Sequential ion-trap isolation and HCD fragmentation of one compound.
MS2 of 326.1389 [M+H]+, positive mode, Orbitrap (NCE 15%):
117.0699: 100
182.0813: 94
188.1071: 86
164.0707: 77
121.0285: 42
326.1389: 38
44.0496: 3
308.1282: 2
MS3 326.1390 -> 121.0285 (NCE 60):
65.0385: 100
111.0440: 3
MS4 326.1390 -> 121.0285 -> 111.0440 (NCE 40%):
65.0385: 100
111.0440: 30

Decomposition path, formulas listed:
C19H20NO4+ -(C12H15NO2)-> C7H5O2+
FORMULA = C19H19NO4
SMILES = O=C(O)c1ccc(OCCNC(=O)C2CCc3ccccc32)cc1
NAME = 4-{2-[(2,3-dihydro-1H-inden-1-yl)formamido]ethoxy}benzoic acid
